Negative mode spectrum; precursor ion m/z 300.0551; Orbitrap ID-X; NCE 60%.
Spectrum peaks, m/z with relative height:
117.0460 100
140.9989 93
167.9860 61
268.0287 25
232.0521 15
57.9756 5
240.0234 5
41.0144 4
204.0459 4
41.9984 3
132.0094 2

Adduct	[M-H]-
Neutral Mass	301.0618
Candidate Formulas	C8H12ClN9S (-0.4 ppm), C8H11F4N5OS (+1.1 ppm), C15H12ClN3O2 (+1.9 ppm), C10H17F2NO3S2 (+1.9 ppm), C13H11N5O2S (-3.2 ppm); 24 CHNOPSFCl formulas within 5 ppm
Formula	C15H12ClN3O2
Groups	amide, methoxy, benzene ring, pyrazole, aryl chloride
Smiles	COc1ccc(Cl)cc1NC(=O)c1n[nH]c2ccccc12
